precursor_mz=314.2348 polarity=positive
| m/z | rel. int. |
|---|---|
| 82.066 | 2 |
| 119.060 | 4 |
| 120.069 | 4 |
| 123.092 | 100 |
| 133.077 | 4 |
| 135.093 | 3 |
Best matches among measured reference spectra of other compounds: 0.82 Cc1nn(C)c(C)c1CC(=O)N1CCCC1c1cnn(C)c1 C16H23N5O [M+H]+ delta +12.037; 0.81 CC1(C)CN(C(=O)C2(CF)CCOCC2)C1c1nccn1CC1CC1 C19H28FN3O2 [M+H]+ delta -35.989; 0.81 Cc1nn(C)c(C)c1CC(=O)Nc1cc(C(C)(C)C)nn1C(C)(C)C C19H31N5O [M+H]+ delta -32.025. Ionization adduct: [M+H]+. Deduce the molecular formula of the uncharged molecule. C18H27N5. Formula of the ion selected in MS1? C18H28N5+. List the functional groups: tertiary amine, pyridine, pyrrolidine, pyrazole. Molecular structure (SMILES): Cc1cccc(NCC2CCN(Cc3c(C)nn(C)c3C)C2)n1. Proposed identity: 6-methyl-N-({1-[(1,3,5-trimethyl-1H-pyrazol-4-yl)methyl]pyrrolidin-3-yl}methyl)pyridin-2-amine. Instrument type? Bruker timsTOF Pro 2. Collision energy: 60 eV. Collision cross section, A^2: 173.4.
